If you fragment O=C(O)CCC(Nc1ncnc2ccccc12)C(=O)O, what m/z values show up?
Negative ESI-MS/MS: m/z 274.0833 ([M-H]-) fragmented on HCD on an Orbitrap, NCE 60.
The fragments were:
strong (>30%): 117.045 144.056
medium (5-30%): 59.013 142.040 143.060 157.076
weak (<5%): 184.086 186.102
